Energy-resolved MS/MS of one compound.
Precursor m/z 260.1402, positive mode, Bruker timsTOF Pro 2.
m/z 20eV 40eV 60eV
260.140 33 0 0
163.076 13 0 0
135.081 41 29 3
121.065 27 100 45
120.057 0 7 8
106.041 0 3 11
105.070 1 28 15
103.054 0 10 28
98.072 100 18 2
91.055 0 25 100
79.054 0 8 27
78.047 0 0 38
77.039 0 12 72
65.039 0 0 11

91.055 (C7H7+) becomes the base peak at high energy, while 98.072 (C4H8N3+) holds that role at low energy.
{"adduct": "[M+H]+", "fragments": "163.076 C10H11O2+; 135.081 C9H11O+; 121.065 C8H9O+; 106.041 C5H4N3+; 105.070 C8H9+; 103.054 C8H7+; 98.072 C4H8N3+; 91.055 C7H7+", "formula": "C14H17N3O2", "name": "3-(3-methoxyphenyl)-N-(1-methyl-1H-pyrazol-4-yl)propanamide", "smiles": "COc1cccc(CCC(=O)Nc2cnn(C)c2)c1"}
